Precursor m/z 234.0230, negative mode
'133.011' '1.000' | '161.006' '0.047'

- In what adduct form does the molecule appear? [M-H]-
- Possible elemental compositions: C11H9NO3S (-0.2 ppm), C6H10ClN5OS (+3.5 ppm), C6H12F3NOS2 (-4.1 ppm), C11H7ClFN3 (-4.2 ppm), C8H7F2NO5 (+4.5 ppm); 8 CHNOPSFCl formulas within 5 ppm
- Molecular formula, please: C11H9NO3S
- Peak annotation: 161.006 C9H5OS-; 133.011 C8H5S-
- Deduced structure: O=C(O)CNC(=O)c1ccc2sccc2c1
- Which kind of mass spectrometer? Orbitrap ID-X
- CE: NCE 60
